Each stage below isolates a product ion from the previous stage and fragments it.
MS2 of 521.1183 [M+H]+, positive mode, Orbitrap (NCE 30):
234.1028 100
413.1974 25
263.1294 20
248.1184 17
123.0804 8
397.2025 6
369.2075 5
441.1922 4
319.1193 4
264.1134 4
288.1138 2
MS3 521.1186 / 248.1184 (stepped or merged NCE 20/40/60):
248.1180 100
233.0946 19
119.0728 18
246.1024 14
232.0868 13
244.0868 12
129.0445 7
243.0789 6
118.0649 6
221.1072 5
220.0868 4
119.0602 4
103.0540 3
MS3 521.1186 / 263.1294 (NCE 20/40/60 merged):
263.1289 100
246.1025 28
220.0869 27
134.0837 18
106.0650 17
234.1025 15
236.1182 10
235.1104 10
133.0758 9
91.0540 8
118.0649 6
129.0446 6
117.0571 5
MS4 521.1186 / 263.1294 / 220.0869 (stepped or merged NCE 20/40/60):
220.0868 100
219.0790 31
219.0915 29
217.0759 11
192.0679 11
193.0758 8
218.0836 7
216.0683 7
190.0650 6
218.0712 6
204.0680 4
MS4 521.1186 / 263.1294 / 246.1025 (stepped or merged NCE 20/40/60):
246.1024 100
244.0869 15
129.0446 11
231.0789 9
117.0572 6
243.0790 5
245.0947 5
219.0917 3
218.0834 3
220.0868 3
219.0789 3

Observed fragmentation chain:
C26H26BrN4O3+, minus C10H12BrNO3 gives C16H14N3+
C26H26BrN4O3+, minus C10H11BrO3 gives C16H15N4+, minus C2H5N gives C14H10N3+
C26H26BrN4O3+, minus C10H11BrO3 gives C16H15N4+, minus H3N gives C16H12N3+
Question: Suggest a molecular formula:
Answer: C26H25BrN4O3
Question: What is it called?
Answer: Zaurategrast
Question: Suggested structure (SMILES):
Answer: O=C(O)C(Cc1ccc(Nc2nccc3ccncc23)cc1)NC1=C(Br)C(=O)C12CCCCC2
